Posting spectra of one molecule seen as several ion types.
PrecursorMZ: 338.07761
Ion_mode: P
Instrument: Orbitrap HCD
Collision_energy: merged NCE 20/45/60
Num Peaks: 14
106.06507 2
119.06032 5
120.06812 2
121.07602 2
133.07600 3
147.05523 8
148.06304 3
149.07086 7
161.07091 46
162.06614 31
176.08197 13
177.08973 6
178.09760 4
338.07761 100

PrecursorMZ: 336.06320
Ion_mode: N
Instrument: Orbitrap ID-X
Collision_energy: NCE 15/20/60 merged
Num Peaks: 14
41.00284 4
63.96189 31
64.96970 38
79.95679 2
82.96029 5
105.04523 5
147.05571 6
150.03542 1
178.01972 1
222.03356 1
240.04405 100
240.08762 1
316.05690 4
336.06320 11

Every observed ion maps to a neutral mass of 337.0703 from 338.07761 as [M+H]+, 337.0705 from 336.06320 as [M-H]-.
FORMULA: C12H14F3N3O3S
FRAGMENTS: from the [M-H]- precursor, 240.04405 C9H10N3O3S-; 147.05571 C8H7N2O-; 105.04523 C6H5N2-; 64.96970 HO2S-; 63.96189 O2S-
SMILES: Cn1nccc1-c1ccc(CNS(=O)(=O)CCC(F)(F)F)o1
